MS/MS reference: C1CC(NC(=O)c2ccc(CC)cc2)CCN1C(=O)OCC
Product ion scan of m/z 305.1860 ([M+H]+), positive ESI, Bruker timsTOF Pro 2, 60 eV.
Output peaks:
```text
mz 77.040 intens 665
mz 79.056 intens 843
mz 84.082 intens 63
mz 103.055 intens 823
mz 105.071 intens 999
mz 133.067 intens 782
```
CCS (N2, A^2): 177.4
